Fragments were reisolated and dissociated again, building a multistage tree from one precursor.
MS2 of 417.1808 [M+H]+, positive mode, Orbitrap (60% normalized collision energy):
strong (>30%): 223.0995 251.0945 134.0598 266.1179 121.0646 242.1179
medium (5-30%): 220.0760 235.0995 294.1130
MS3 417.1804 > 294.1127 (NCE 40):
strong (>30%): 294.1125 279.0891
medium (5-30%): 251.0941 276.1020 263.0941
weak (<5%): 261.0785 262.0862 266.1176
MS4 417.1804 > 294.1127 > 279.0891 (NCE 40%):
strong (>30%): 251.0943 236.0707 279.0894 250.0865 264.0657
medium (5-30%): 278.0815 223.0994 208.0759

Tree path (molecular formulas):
C25H25N2O4+ -(C7H9NO)-> C18H16NO3+ -(CH3)-> C17H13NO3+
Composition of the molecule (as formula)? C25H24N2O4. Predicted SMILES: COc1ccc(NC2=CC(c3cccc(OC)c3)N(c3ccc(OC)cc3)C2=O)cc1.
